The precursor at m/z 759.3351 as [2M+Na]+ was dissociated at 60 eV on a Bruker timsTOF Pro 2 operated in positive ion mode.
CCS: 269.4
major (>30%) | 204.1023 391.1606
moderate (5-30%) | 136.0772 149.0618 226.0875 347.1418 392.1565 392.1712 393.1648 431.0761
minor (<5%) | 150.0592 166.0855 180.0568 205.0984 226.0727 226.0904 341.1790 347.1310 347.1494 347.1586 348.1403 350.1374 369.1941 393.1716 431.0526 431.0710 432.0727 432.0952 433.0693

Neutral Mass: 368.1736
Precursor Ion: C42H48N4NaO8+
Fragments: 226.0875 C14H12NO2+; 204.1023 C12H14NO2+; 136.0772 C8H10NO+
Formula: C21H24N2O4
Rdbe: 11
Groups: amide, lactam, benzene ring
Smiles: CCOc1ccccc1C(=O)NC(C)c1ccc2c(c1)OC(CC)C(=O)N2
